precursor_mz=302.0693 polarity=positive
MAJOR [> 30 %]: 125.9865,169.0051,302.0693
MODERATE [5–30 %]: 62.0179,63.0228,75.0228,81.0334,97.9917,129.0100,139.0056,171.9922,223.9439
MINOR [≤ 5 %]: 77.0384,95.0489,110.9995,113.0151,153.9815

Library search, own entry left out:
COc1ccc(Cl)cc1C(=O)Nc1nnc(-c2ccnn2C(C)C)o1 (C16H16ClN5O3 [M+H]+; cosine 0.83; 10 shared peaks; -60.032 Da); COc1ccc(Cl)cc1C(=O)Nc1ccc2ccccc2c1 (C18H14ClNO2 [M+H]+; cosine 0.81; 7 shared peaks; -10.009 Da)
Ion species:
[M+H]+
Give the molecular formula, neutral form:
C15H12ClN3O2
Any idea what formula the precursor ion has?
C15H13ClN3O2+
Peak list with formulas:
169.0051 C8H6ClO2+; 125.9865 C6H3ClO+; 75.0228 C6H3+
Substructures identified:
amide; methoxy; benzene ring; imidazole; aryl chloride
In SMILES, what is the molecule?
COc1ccc(Cl)cc1C(=O)Nc1nc2ccccc2[nH]1
Which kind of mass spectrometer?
Orbitrap ID-X, MSn scans merged into one pseudo-MS2
Collision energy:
stepped or merged NCE 20/30/40/60
